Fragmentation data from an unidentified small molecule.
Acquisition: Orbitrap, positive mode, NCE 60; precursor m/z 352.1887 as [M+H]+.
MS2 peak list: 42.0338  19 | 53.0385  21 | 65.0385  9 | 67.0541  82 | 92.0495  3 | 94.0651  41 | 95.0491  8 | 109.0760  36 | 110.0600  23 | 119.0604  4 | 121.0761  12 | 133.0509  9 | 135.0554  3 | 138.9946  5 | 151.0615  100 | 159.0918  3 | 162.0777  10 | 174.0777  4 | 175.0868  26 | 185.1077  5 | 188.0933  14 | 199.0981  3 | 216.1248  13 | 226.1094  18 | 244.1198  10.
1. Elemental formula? C18H21N7O
2. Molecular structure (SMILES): Cc1ccc(NC(=O)C2CCCN(c3ncnc4c3cnn4C)C2)nc1
